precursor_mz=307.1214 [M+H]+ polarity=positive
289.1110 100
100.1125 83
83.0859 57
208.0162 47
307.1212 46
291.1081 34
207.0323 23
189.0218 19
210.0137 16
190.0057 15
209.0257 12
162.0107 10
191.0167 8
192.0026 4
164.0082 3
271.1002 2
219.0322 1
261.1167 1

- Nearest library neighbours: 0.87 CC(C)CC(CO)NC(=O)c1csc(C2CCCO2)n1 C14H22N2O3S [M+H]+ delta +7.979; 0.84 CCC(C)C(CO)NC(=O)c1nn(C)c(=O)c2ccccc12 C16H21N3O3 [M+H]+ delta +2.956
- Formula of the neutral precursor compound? C16H19ClN2O2
- SMILES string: CC(C)CC(CO)NC(=O)c1cc(Cl)c2ccccc2n1
- MS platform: Bruker timsTOF Pro 2
- Which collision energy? 20 eV
- Collision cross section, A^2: 175.7
